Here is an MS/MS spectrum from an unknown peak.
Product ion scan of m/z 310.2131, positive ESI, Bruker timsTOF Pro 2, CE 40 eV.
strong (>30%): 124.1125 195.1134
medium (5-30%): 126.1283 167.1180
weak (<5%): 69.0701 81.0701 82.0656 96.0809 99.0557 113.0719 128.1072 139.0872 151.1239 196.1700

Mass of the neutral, [M+H-NH3]+ basis: 310.2131 + 16.0193 = 326.2324 Da
Exam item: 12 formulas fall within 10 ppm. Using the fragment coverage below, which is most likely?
C9H30N10OS -0.3 ppm, 90%
C16H30N4O3 +1.8 ppm, 100%
C11H31ClN8O +4.4 ppm, 61%
C14H27FN8 -5.8 ppm, 39%
C9H27FN10O2 +6.5 ppm, 90%
Assigning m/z 196.1700 as C12H22NO+ works for C16H30N4O3; the same peak has no subformula in C9H30N10OS.
Going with C16H30N4O3 here - most fragments fit it, +1.8 ppm off, RDBE 4.
Candidate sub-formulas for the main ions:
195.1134 C10H15N2O2+, loss of C6H13NO
167.1180 C9H15N2O+, loss of C7H13NO2
139.0872 C7H11N2O+, loss of C9H17NO2
126.1283 C8H16N+, loss of C8H12N2O3
124.1125 C8H14N+, loss of C8H14N2O3
Identified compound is (2-{4-[(2,6-dimethylmorpholin-4-yl)methyl]piperidin-1-yl}propanoyl)urea; C16H30N4O3; CC1CN(CC2CCN(C(C)C(=O)NC(N)=O)CC2)CC(C)O1
